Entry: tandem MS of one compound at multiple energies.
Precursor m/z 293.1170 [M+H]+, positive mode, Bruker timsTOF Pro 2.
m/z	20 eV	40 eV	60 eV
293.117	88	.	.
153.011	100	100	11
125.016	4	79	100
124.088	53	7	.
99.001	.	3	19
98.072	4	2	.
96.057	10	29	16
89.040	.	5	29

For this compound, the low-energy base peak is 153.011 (C8H6ClO+) and the high-energy base peak is 125.016 (C7H6Cl+).
1. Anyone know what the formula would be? C14H17ClN4O
2. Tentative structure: CCn1ncnc1C(C)NC(=O)c1cc(C)cc(Cl)c1
